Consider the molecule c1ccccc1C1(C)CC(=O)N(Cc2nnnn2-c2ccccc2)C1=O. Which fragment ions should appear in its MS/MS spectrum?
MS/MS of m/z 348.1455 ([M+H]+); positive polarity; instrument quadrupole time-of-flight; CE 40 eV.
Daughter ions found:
# +++ [> 30 %]
131.058	145.065 [C10H9O+]
# ++ [5–30 %]
91.055 [C7H7+]	103.055 [C8H7+]	104.050	117.070 [C9H9+]	132.082 [C9H10N+]	174.092 [C11H12NO+]
# + [≤ 5 %]
77.040 [C6H5+]	115.055 [C9H7+]
